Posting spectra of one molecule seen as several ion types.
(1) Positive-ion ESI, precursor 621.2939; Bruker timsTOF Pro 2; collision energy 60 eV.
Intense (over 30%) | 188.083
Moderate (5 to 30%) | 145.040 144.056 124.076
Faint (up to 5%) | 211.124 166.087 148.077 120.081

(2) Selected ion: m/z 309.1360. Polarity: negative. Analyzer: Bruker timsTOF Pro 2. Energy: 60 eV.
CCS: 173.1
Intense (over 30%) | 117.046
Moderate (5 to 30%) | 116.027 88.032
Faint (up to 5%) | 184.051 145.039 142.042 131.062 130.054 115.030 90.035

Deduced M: 310.1433 from 621.2939 as [2M+H]+, 310.1433 from 309.1360 as [M-H]-.
Anyone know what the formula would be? C17H18N4O2. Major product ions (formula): from the [M-H]- precursor, 184.051 C10H6N3O-; 117.046 C7H5N2-; 88.032 C7H4-. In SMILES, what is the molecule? Cn1cccc1C1COCCN1C(=O)c1n[nH]c2ccccc12.
